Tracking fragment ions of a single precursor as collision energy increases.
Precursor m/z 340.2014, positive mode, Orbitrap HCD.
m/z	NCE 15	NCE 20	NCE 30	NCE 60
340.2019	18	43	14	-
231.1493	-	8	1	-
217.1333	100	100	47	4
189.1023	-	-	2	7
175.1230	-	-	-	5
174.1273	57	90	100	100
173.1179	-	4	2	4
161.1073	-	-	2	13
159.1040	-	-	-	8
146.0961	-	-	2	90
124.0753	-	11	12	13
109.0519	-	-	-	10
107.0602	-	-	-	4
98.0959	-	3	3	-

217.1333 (C13H17N2O+) rules the low-energy spectrum, and 174.1273 (C12H16N+) rules the high-energy one.
{"adduct": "[M+H]+", "fragments": "217.1333 C13H17N2O+, 174.1273 C12H16N+, 161.1073 C10H13N2+, 146.0961 C10H12N+, 124.0753 C7H10NO+", "formula": "C20H25N3O2", "smiles": "COc1ccccc1NC(=O)NCCc1ccc2c(c1)CCCN2C"}
